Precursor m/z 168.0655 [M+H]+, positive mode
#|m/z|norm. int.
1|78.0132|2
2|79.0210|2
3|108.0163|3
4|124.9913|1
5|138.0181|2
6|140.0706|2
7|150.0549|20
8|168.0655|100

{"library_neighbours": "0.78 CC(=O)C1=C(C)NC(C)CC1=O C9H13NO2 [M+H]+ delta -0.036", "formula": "C8H9NO3", "fragments": "150.0549 C8H8NO2+", "smiles": "CCc1c[nH]c(=O)c(C(=O)O)c1", "instrument": "Orbitrap ID-X", "collision_energy": "NCE 20%"}
